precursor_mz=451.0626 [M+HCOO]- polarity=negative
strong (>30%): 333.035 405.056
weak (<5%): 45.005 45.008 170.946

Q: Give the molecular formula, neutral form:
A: C17H19BrN4O3
Q: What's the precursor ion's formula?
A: C18H20BrN4O5-
Q: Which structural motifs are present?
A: amide, benzene ring, pyrazole, aryl bromide
Q: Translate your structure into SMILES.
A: CC(Oc1ccc(Br)cc1)C(=O)Nc1cnn(CC(=O)NC2CC2)c1
Q: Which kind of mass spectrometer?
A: Orbitrap ID-X
Q: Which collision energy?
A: NCE 15
